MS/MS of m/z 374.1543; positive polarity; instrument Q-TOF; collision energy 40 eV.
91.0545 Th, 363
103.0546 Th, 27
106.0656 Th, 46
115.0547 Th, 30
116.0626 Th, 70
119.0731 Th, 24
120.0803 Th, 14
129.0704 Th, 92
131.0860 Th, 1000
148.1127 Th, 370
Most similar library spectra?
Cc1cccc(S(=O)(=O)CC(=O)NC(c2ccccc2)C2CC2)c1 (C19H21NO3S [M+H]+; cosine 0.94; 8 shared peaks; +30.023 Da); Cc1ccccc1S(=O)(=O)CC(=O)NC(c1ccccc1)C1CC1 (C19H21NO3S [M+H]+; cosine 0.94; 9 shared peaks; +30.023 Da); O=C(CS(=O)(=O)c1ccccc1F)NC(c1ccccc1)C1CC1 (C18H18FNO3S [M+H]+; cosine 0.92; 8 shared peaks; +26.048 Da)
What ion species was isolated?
[M+H]+
Formula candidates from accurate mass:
C11H25ClFN7O2S (+1.9 ppm), C19H23N3O3S (+2.7 ppm), C24H23NOS (-8.1 ppm); 84 CHNOPSFCl formulas within 10 ppm
What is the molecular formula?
C19H23N3O3S
Diagnostic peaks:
91.0545 = benzyl/tropylium
Determine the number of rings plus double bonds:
10
Putative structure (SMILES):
NS(=O)(=O)c1ccc(CCNC(=O)NC(c2ccccc2)C2CC2)cc1
Name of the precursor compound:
1-[cyclopropyl(phenyl)methyl]-3-[2-(4-sulfamoylphenyl)ethyl]urea
